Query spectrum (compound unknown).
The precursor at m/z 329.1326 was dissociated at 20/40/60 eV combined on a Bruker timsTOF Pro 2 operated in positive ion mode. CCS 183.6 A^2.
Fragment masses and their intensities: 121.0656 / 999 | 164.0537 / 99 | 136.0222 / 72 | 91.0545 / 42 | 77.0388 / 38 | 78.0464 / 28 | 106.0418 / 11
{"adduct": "[M+H]+", "precursor_ion": "C18H21N2O2S+", "fragments": "164.0537 C9H10NS+, 136.0222 C7H6NS+, 121.0656 C8H9O+, 91.0545 C7H7+, 77.0388 C6H5+", "diagnostic_ions": "121.0656 = methoxybenzyl; 91.0545 = benzyl/tropylium; 77.0388 = phenyl", "formula": "C18H20N2O2S", "rdbe": "10", "smiles": "c1ccc2c(c1)N(CC(=O)NCc1ccc(OC)cc1)CCS2", "name": "2-(3,4-dihydro-2H-1,4-benzothiazin-4-yl)-N-[(4-methoxyphenyl)methyl]acetamide"}
